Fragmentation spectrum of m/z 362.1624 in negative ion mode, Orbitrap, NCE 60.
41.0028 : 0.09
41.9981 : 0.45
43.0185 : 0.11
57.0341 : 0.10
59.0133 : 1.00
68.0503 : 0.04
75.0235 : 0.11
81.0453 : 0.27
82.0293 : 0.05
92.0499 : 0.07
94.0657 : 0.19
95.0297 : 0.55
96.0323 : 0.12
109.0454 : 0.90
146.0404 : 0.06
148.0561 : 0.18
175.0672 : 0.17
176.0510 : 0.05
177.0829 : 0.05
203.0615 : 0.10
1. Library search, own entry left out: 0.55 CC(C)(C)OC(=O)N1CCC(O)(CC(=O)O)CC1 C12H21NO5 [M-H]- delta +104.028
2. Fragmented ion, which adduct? [M-H]-
3. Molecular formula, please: C17H22FN5O3
4. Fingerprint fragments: 41.9981 = cyanate
5. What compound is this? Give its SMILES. Cc1c(NC(=O)N2CC(C)OC(CO)C2)nnn1Cc1cccc(F)c1
